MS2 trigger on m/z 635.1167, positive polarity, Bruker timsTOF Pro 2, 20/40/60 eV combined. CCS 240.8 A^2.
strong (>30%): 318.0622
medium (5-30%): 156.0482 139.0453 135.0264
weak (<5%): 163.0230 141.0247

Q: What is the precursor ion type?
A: [2M+H]+
Q: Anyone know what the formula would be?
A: C16H15NO2S2
Q: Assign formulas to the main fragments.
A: 318.0622 C16H16NO2S2+, 156.0482 C7H10NOS+, 139.0453 C7H9NS+, 135.0264 C8H7S+
Q: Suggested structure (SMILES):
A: CS(=O)c1ccc(NC(=O)C2CSc3ccccc32)cc1
